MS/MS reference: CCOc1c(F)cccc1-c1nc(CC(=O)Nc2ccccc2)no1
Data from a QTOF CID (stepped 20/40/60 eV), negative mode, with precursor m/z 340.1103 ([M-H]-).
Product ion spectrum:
mz = 340.1113 312.0795 294.0697 267.0811 266.0734 203.0269 200.0470 176.0391 174.0672 173.0596 164.0152 149.0288 136.0200 133.0406 132.0568 111.0254 92.0507
abundance = 100 31 41 6 6 8 39 5 27 14 4 4 4 5 5 7 4
Collision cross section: 180.8
